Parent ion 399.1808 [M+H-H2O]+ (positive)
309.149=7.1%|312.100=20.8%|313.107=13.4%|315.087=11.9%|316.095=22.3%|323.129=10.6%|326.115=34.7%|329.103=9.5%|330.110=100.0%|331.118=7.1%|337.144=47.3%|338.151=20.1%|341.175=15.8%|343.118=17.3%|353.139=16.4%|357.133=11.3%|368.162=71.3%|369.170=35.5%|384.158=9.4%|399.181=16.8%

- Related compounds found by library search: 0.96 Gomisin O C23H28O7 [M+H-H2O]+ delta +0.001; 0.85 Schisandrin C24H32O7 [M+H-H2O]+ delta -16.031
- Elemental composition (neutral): C23H28O7
- Which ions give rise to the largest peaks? 368.162 C22H24O5+, 337.144 C21H21O4+, 330.110 C18H18O6+
- What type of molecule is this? Phenylpropanoids and polyketides > Tannins > Hydrolyzable tannins
- How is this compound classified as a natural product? Shikimates and Phenylpropanoids > Lignans
- Enter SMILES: C1(C)(O)Cc2cc(OC)c(OC)c(OC)c2-c2c(cc3c(c2OC)OCO3)CC1C
- Name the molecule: Schisandrol B
- MS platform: Orbitrap ID-X
- Which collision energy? NCE 30
